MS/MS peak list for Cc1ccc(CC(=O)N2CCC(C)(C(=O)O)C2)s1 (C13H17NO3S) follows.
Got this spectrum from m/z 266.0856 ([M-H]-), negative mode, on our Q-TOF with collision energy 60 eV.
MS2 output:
```text
128.0717  1.00
85.0288  0.08
109.0118  0.05
```
